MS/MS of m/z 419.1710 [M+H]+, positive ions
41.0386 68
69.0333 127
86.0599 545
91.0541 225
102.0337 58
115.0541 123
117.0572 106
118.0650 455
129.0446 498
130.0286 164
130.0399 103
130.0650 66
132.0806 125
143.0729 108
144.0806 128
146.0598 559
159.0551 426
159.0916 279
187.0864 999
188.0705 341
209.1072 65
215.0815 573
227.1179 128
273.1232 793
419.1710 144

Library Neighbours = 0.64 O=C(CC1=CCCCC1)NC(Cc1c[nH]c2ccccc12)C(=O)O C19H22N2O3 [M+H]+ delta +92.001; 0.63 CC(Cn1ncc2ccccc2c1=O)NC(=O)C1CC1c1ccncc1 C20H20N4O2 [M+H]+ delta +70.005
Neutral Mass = 418.1641
Formula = C23H22N4O4
Class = Organic acids and derivatives > Carboxylic acids and derivatives
Smiles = O=C(CCCn1cnc2ccccc2c1=O)NC(Cc1c[nH]c2ccccc12)C(=O)O
Instrument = Orbitrap ID-X, MSn scans merged into one pseudo-MS2
Collision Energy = merged NCE 20/30/40/60
